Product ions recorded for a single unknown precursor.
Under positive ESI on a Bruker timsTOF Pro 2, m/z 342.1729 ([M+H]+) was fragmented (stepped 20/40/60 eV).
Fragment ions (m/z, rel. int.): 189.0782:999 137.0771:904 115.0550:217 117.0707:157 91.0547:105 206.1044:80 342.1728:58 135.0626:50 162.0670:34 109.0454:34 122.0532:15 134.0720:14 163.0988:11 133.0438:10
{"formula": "C18H20FN5O", "smiles": "Cc1cc(F)ccc1C(C)NC(=O)c1c(C)nn(C)c1-n1cccn1"}
